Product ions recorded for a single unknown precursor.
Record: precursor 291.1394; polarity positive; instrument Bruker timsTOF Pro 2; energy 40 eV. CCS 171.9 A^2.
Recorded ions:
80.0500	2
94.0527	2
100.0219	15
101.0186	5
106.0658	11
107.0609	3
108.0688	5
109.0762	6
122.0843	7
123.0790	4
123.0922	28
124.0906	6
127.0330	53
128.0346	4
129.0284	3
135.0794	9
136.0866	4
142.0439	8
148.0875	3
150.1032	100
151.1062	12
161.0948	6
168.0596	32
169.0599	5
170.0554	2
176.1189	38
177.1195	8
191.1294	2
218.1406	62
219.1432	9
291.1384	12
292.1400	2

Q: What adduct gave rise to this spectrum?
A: [M+H]+
Q: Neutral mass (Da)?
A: 290.1314
Q: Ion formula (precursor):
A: C13H19N6S+
Q: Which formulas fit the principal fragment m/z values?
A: 176.1189 C10H14N3+, 168.0596 C7H10N3S+, 161.0948 C9H11N3+, 150.1032 C8H12N3+, 142.0439 C5H8N3S+, 135.0794 C7H9N3+, 127.0330 C5H7N2S+, 109.0762 C6H9N2+
Q: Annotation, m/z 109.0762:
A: C6H9N2+
Q: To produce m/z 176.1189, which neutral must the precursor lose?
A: C3H5N3S
Q: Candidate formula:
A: C13H18N6S
Q: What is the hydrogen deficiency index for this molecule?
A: 8
Q: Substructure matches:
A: aniline nitrogen; piperazine; pyrimidine
Q: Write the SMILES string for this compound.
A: C(C)c1cc(N2CCN(c3nc(C)ns3)CC2)ncn1
